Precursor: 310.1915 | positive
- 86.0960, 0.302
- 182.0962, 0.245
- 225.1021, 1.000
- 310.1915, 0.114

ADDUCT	[M+H]+
NEUTRAL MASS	309.1841
FORMULA	C19H23N3O
FRAGMENTS	225.1021 C14H13N2O+; 182.0962 C13H12N+; 86.0960 C5H12N+
NEUTRAL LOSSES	C5H11N (piperidine) to 225.1021
GROUPS	urea; benzene ring; pyridine; piperidine
SMILES	O=C(NC(Cc1ccccn1)c1ccccc1)N1CCCCC1
INSTRUMENT	Orbitrap ID-X
COLLISION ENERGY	NCE 15
